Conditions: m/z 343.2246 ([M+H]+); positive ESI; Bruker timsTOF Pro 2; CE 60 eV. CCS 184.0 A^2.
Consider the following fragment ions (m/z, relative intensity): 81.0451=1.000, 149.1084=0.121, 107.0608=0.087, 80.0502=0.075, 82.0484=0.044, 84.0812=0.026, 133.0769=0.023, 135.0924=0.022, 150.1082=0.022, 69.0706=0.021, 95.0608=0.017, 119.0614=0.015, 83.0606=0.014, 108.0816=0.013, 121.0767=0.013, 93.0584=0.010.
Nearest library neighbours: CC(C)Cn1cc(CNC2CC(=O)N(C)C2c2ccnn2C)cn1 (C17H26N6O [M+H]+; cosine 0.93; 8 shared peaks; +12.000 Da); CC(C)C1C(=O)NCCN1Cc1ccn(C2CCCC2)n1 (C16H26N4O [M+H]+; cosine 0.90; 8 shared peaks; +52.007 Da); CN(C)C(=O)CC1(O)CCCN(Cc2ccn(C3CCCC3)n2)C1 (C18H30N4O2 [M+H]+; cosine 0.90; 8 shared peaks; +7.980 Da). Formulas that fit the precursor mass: C18H26N6O (+1.5 ppm), C10H30N8O3S (+3.4 ppm), C20H32F2S (-5.7 ppm), C11H31N6O4P (+8.4 ppm); 27 CHNOPSFCl formulas within 10 ppm. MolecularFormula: C18H26N6O. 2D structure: O=C(NCc1ccn(C2CCCC2)n1)N1CCCCC1c1cn[nH]c1.
